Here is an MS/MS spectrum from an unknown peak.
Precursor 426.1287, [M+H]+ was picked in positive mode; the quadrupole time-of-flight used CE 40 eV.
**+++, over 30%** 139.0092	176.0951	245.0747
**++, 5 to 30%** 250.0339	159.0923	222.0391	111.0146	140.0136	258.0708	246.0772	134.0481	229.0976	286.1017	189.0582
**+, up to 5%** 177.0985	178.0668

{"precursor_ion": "C22H21FN3O3S+", "fragments": "250.0339 C12H9FNO2S+, 222.0391 C11H9FNOS+, 139.0092 C6H5NOS+", "formula": "C22H20FN3O3S", "groups": "amide; lactam; benzene ring; thiazole; aryl fluoride", "smiles": "C1CC(=O)N(c2ccccc2NC(=O)c2sc(COc3ccc(F)cc3)nc2C)C1"}
